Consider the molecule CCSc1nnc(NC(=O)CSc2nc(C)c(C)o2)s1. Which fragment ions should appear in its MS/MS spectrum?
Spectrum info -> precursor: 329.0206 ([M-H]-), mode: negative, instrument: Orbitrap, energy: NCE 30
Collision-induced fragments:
57.9751 16 [CNS-]
128.0168 4 [C5H6NOS-]
130.9609 4 [C2HN3S2-]
136.0507 39
159.9998 2 [C4H6N3S2-]
183.0222 3 [C7H7N2O2S-]
210.0331 100
255.0369 12
329.0191 4 [C11H13N4O2S3-]
